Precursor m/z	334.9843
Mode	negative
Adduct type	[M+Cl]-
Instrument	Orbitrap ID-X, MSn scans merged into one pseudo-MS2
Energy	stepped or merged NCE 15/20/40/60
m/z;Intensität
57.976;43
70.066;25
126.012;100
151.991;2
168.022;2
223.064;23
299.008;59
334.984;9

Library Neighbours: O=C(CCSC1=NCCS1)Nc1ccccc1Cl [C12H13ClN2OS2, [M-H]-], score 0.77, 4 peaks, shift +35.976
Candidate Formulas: C7H5ClF4N6O (-0.2 ppm), C13H14ClO2PS (+2.8 ppm), C12H13ClN2OS2 (-2.9 ppm); 40 CHNOPSFCl formulas within 5 ppm
Formula: C12H13ClN2OS2
Fragments: 299.008 C12H12ClN2OS2-; 126.012 C6H5ClN-; 57.976 CNS-
Groups: amide, thioether, benzene ring, aryl chloride
Smiles: N1=C(SCCC(=O)Nc2ccc(Cl)cc2)SCC1
